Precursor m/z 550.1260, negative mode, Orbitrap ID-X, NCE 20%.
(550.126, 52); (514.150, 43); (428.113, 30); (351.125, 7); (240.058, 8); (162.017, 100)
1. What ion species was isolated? [M+Cl]-
2. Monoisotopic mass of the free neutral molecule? 515.1587
3. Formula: C27H25ClF3N3O2
4. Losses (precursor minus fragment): ClH (hydrogen chloride) to 514.150
5. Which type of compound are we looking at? Stilbenes
6. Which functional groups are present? amide; nitrile; benzene ring; pyridine; trifluoromethyl; aryl chloride
7. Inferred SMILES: CC(NC(=O)C(C)(C)Oc1ccc(C(F)(F)F)cn1)C(Cc1ccc(Cl)cc1)c1cccc(C#N)c1
